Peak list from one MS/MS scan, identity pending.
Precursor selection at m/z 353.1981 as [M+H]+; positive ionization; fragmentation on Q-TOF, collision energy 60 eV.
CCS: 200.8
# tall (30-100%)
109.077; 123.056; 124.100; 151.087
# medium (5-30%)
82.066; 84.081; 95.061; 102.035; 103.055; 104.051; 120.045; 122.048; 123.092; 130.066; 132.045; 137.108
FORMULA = C20H24N4O2
SMILES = CCn1nc(C)c(C(=O)N2CCC(Oc3ccc(C#N)cc3)CC2)c1C
